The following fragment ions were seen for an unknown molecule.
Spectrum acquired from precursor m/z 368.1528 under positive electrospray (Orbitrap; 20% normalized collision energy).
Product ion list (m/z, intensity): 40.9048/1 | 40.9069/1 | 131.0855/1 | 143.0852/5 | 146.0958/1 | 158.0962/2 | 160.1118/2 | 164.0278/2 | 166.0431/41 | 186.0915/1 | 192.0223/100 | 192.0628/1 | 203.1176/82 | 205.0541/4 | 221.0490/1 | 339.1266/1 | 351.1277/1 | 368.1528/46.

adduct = [M+H]+
formula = C19H21N5OS
smiles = Cn1cc(-c2ncc(C(=O)N3CC(CN)C(c4ccccc4)C3)s2)cn1
name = 1-[(3R,4R)-1-[2-(1-methyl-1H-pyrazol-4-yl)-1,3-thiazole-5-carbonyl]-4-phenylpyrrolidin-3-yl]methanamine
